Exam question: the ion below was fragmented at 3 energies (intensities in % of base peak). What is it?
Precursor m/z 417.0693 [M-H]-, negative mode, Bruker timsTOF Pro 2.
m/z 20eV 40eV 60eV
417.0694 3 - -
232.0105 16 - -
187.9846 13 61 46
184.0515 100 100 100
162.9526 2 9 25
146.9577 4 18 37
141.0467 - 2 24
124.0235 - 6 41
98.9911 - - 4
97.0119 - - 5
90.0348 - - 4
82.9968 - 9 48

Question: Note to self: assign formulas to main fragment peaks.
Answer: 232.0105 C8H10NO3S2-; 187.9846 C6H6NO2S2-; 184.0515 C10H6N3O-; 146.9577 C4H3O2S2-; 141.0467 C9H5N2-; 82.9968 C4H3S-
Question: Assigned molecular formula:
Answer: C18H18N4O4S2
Question: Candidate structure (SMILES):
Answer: O=C(Nc1cccc(-c2ccn[nH]2)c1)c1sccc1S(=O)(=O)N1CCOCC1
Question: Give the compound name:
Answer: 3-(morpholine-4-sulfonyl)-N-[3-(1H-pyrazol-5-yl)phenyl]thiophene-2-carboxamide
